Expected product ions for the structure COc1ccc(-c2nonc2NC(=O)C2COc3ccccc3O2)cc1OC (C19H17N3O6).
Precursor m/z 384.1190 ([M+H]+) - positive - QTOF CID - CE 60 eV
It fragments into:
High: 165.055 [C9H9O3+]
Mid: 77.038 [C6H5+]	92.050	135.044 [C8H7O2+]	137.060 [C8H9O2+]	148.039 [C8H6NO2+]	163.063 [C9H9NO2+]	164.070 [C9H10NO2+]
Collision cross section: 182.7
